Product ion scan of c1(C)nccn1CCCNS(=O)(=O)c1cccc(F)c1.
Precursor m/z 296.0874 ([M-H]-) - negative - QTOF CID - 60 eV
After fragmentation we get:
s 30-100%: 81.0469
m 5-30%: 95.0314 [C6H4F-] 110.0413
w 0-5%: 75.0247 90.0353 [C6H4N-] 64.9707 [HO2S-] 77.9668 [NO2S-]
Ion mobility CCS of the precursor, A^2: 167.6
